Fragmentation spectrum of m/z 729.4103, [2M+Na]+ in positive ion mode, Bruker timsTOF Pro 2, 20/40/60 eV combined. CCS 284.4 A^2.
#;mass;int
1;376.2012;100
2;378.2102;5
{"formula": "C21H27N3O2"}
